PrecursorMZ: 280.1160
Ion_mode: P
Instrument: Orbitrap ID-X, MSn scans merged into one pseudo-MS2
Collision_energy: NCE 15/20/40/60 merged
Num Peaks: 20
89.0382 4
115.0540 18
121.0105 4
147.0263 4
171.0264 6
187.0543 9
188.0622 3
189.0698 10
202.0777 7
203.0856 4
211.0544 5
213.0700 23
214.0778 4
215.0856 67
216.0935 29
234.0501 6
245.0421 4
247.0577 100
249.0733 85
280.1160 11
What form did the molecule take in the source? [M+H]+
Neutral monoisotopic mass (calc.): 279.1082
Provide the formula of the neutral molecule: C18H17NS
What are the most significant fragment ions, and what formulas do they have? 249.0733 C17H13S+; 247.0577 C17H11S+; 234.0501 C16H10S+; 121.0105 C7H5S+; 89.0382 C7H5+
Name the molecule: IFN alpha-IFNAR-IN-1
Structure, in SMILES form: CNCc1ccccc1Sc1cccc2ccccc12
